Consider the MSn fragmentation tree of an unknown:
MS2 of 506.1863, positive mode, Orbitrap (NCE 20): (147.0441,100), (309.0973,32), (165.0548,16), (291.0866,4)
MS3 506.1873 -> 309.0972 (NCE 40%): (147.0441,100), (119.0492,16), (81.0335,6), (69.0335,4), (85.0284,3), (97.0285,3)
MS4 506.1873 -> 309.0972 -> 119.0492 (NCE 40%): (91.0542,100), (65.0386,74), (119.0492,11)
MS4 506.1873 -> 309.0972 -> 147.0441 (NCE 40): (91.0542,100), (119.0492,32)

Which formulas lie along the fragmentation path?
C21H32NO13+ -(C6H15NO6)-> C15H17O7+ -(C7H10O6)-> C8H7O+
C21H32NO13+ -(C6H15NO6)-> C15H17O7+ -(C6H10O5)-> C9H7O2+
Which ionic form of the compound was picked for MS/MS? [M+NH4]+
Top-ranked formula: C21H28O13
Structure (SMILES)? O=C(C=Cc1ccc(O)cc1)OCC1OC(O)C(OC2OC(CO)C(O)C(O)C2O)C(O)C1O
